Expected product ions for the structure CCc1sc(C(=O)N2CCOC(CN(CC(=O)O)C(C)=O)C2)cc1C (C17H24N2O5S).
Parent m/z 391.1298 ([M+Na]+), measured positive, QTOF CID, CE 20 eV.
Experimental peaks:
strong (>30%): 291.1135 192.0851
medium (5-30%): 391.1318 194.0812
weak (<5%): 213.0680 104.0532
